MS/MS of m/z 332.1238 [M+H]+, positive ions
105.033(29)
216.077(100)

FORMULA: C16H17N3O5
FRAGMENTS: 216.077 C11H10N3O2+, 105.033 C7H5O+
SMILES: O=C(Nc1ccn(C2CC(O)C(CO)O2)c(=O)n1)c1ccccc1
NAME: N4-Benzoyl-2'-deoxycytidine
INSTRUMENT: Orbitrap ID-X
COLLISION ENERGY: NCE 20%
